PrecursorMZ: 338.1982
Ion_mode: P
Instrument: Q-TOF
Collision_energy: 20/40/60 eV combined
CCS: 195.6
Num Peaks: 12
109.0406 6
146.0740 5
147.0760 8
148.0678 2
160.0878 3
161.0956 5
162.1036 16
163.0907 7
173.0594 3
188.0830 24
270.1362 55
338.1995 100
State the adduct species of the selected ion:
[M+H]+
Computed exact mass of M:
337.1903
Formula:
C19H23N5O
Annotate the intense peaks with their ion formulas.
270.1362 C14H16N5O+; 188.0830 C10H10N3O+; 162.1036 C9H12N3+
Exam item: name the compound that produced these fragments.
1-cyclopentyl-N-(1,2-dimethyl-1H-1,3-benzodiazol-5-yl)-5-methyl-1H-pyrazole-4-carboxamide
Annotation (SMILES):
Cc1c(C(=O)Nc2ccc3c(c2)nc(C)n3C)cnn1C1CCCC1
